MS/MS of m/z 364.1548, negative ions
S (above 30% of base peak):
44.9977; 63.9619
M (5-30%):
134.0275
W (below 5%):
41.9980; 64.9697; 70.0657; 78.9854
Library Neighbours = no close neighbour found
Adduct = [M+HCOO]-
Formula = C13H25N3O4S
Diagnostic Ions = 41.9980 = cyanate
Smiles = CC1(C)COCCN1CCNC(=O)N1CCS(=O)(=O)CC1
Instrument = Orbitrap ID-X
Collision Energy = NCE 60%
